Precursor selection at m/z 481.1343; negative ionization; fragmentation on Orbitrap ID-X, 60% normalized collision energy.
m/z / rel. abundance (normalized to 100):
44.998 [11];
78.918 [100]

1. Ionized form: [M+HCOO]-
2. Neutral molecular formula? C21H29BrN2O3
3. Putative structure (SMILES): CC(C)CN1CC(C(=O)NCC2(c3ccc(Br)cc3)CCOCC2)CC1=O
